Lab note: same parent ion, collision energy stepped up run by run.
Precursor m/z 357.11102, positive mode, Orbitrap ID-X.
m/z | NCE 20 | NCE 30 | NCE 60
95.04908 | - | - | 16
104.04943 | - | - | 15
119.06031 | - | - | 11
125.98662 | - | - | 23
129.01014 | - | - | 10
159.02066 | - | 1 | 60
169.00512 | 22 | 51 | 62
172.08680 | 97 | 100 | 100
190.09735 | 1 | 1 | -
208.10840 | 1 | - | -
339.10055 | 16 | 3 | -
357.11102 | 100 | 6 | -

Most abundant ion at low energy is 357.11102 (C18H18ClN4O2+); at high energy it is 172.08680 (C10H10N3+).
Question: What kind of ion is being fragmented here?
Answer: [M+H]+
Question: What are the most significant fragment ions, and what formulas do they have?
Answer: 339.10055 C18H16ClN4O+; 172.08680 C10H10N3+; 169.00512 C8H6ClO2+; 129.01014 C6H6ClO+; 125.98662 C6H3ClO+; 104.04943 C7H6N+
Question: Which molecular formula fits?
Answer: C18H17ClN4O2
Question: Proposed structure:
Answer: O(C)c1cc(Cl)cc(C(=O)NCCc2nc(-c3ccccc3)n[nH]2)c1
